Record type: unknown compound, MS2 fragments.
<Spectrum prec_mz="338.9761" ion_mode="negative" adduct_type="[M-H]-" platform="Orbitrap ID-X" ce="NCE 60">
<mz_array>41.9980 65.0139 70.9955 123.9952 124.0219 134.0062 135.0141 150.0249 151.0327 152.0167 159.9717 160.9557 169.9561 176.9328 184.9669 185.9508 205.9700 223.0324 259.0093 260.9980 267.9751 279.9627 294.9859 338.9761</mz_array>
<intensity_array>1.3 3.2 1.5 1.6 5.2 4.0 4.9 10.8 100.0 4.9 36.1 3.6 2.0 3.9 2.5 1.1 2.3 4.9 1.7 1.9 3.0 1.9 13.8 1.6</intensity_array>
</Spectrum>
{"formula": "C14H10Cl2N2O2S", "smiles": "Cc1sc2[nH]c(=O)n(-c3ccc(Cl)c(Cl)c3)c(=O)c2c1C"}
